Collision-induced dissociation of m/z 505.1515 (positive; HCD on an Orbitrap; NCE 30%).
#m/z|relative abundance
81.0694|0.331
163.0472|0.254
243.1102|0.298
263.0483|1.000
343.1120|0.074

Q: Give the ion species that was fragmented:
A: [M+H]+
Q: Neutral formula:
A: C24H23F3N4O3S
Q: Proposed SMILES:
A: NC(=O)c1cc(-c2ccc(S(=O)(=O)C3CCC(Nc4ccc(C(F)(F)F)cn4)CC3)cc2)ccn1
Q: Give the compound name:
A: CCR6 inhibitor 1
